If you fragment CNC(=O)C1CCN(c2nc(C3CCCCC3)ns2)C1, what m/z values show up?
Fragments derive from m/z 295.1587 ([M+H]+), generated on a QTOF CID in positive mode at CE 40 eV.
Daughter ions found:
68.050 (11), 100.022 (16), 102.038 (15), 127.087 (23), 128.017 (21), 142.069 (10), 154.098 (10), 155.028 (100), 159.059 (34), 186.070 (12), 264.117 (10), 295.159 (23)
Collision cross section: 173.7
